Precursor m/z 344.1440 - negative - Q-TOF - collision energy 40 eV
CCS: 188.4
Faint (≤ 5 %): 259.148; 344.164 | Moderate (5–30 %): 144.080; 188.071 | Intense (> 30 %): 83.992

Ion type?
[M-H]-
Give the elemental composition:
C18H23N3O2S
What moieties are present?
amide; benzene ring; thiazole
Which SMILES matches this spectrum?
CCC(C)(NC(=O)CNC(=O)c1cc(C)cc(C)c1)c1nccs1
